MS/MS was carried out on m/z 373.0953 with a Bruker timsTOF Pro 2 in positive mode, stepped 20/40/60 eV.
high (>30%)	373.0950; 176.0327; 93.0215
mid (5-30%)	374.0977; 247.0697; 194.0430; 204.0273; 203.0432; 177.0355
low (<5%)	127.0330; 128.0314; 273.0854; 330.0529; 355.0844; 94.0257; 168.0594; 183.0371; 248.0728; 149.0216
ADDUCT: [M+H]+
FORMULA: C15H15F3N4O2S
SMILES: O=C(c1cccc(OCC(F)(F)F)n1)N1CCN(c2nccs2)CC1
